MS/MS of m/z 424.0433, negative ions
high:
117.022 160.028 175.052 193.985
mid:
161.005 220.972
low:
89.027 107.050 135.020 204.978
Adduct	[M-H]-
Neutral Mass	425.0504
Candidate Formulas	C20H15N3O4S2 (+0.4 ppm), C12H17ClN5O8P (+0.6 ppm), C15H22Cl2N3O3PS (+2.2 ppm), C16H21ClFNO5S2 (-6.6 ppm), C26H8ClN5 (+8.8 ppm); 268 CHNOPSFCl formulas within 10 ppm
Formula	C20H15N3O4S2
Smiles	COc1ccc(C(=O)Nc2nc(-c3cccs3)c(NC(=O)c3ccco3)s2)cc1
Name	N-[2-(4-methoxybenzamido)-4-(thiophen-2-yl)-1,3-thiazol-5-yl]furan-2-carboxamide
Instrument	Bruker timsTOF Pro 2
Collision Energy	60 eV
Ccs	204.0
